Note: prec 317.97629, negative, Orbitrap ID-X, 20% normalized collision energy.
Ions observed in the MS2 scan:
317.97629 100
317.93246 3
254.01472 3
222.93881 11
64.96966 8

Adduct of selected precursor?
[M-H]-
Suggest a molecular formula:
C12H11Cl2NO3S
Structure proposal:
Cc1cc(Cl)c(Cl)cc1S(=O)(=O)NCc1ccco1
